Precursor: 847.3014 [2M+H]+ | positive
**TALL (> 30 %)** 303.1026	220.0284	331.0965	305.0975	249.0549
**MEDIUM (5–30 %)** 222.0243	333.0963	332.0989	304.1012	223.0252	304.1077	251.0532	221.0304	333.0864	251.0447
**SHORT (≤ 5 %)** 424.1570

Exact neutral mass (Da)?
423.1462
Deduce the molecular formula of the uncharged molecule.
C22H22ClN5O2
Enter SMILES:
C1(C(=O)Nc2ccccc2)CCN(C(=O)c2nn(-c3cccc(Cl)c3)nc2C)CC1
Instrument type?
Bruker timsTOF Pro 2
Collision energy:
60 eV
Collision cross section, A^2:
287.8
